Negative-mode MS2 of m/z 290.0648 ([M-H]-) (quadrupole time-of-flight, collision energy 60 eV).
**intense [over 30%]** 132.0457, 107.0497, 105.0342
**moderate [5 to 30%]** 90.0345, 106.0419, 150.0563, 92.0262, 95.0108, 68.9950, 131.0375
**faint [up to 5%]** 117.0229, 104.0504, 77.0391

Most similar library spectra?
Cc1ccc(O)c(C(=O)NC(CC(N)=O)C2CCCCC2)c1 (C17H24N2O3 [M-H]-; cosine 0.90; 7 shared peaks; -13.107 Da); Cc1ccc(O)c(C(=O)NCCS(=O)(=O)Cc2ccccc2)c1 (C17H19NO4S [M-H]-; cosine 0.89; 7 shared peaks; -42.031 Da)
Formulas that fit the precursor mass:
C10H15ClFN5S (0.0 ppm), C12H12F3NO4 (+0.8 ppm), C8H19FNO5PS (+5.2 ppm), C9H12F2N5O2P (+8.3 ppm); 42 CHNOPSFCl formulas within 10 ppm
Molecular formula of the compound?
C12H12F3NO4
Structure, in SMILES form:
Cc1ccc(C(=O)NC(CC(=O)O)C(F)(F)F)c(O)c1
